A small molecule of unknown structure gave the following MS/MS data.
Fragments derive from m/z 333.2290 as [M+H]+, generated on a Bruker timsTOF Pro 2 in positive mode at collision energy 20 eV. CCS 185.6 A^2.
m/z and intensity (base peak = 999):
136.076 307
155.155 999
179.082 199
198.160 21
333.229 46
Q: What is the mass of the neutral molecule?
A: 332.2212
Q: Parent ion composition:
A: C18H29N4O2+
Q: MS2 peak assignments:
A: 179.082 C9H11N2O2+; 155.155 C9H19N2+; 136.076 C8H10NO+
Q: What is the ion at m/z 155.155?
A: C9H19N2+
Q: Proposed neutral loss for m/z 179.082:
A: C9H18N2
Q: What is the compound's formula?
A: C18H28N4O2
Q: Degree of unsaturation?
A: 7
Q: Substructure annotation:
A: tertiary amine; urea; pyridine; piperazine
Q: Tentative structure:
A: Cc1cc(C)c(CNC(=O)N2CCN(C3CCCC3)CC2)c(=O)[nH]1
Q: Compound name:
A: 4-cyclopentyl-N-[(4,6-dimethyl-2-oxo-1,2-dihydropyridin-3-yl)methyl]piperazine-1-carboxamide
